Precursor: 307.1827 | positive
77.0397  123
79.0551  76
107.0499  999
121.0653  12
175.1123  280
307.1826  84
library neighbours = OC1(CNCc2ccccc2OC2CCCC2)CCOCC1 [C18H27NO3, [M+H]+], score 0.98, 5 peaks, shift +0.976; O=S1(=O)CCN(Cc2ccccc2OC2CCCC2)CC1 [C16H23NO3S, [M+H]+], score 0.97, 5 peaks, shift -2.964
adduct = [M+H]+
formula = C17H23FN2O2
fragments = 175.1123 C12H15O+
rdbe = 7
smiles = NC(=O)C1CC(F)CN1Cc1ccccc1OC1CCCC1
name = (2S,4R)-1-{[2-(cyclopentyloxy)phenyl]methyl}-4-fluoropyrrolidine-2-carboxamide
instrument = Bruker timsTOF Pro 2
collision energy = stepped 20/40/60 eV
ccs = 168.0
